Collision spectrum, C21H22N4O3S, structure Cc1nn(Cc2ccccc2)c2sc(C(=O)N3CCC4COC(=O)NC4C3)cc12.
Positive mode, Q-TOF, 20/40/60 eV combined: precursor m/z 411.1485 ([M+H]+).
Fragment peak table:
strong (>30%): 91.0549 411.1500
medium (5-30%): 183.0775 255.0594
weak (<5%): 96.0813 139.0877 165.0129
CCS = 207.9
